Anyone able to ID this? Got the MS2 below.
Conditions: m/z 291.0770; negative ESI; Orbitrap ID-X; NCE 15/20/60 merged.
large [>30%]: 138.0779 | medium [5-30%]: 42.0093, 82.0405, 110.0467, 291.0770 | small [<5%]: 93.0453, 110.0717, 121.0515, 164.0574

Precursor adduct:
[M-H]-
Give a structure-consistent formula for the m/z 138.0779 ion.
C5H8N5-
Molecular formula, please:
C12H13ClN6O
DBE:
9
SMILES:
c1(C2(NC(=O)Nc3cccc(Cl)c3)CCC2)nn[nH]n1
